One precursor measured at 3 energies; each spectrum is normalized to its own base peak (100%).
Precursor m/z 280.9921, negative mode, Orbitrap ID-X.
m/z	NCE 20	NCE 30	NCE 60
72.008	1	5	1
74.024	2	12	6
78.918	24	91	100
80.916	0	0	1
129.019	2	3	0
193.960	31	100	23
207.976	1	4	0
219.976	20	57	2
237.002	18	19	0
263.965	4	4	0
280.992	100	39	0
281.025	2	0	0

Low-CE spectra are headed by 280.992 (C11H10BrN2O2-); high-CE spectra are headed by 78.918 (Br-).
Q: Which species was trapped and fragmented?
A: [M-H]-
Q: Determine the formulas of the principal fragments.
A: 237.002 C10H10BrN2-; 219.976 C10H7BrN-; 193.960 C8H5BrN-; 78.918 Br-; 74.024 C2H4NO2-
Q: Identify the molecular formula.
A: C11H11BrN2O2
Q: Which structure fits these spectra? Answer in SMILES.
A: NC(Cc1c[nH]c2cc(Br)ccc12)C(=O)O
